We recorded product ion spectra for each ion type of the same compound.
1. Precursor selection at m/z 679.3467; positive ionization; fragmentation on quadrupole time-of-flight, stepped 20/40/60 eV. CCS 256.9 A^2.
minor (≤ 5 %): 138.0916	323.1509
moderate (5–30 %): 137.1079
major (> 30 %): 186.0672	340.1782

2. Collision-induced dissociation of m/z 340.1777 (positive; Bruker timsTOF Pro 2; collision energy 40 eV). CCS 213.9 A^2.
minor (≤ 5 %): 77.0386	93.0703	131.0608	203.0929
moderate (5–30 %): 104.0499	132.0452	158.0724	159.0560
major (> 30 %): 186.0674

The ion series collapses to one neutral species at 339.1697 from 679.3467 as [2M+H]+, 339.1704 from 340.1777 as [M+H]+.
Assigned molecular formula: C18H21N5O2
Fragment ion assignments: from the [2M+H]+ precursor, 340.1782 C18H22N5O2+; 323.1509 C18H19N4O2+; 186.0672 C10H8N3O+; 137.1079 C8H13N2+
Inferred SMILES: Cc1cc(-n2cncn2)ccc1C(=O)NC1CCC(=O)NC1C1CC1
